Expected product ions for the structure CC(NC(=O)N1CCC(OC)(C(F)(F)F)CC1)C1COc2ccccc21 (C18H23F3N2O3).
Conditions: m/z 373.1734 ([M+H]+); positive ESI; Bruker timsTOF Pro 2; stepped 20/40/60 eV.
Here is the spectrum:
373.174 65; 210.074 54; 184.095 100; 167.075 4; 166.084 15; 152.069 48; 147.081 33; 132.062 31; 119.086 6; 115.036 6; 107.049 3; 103.036 12; 97.089 6; 91.055 45; 83.029 4; 70.065 3
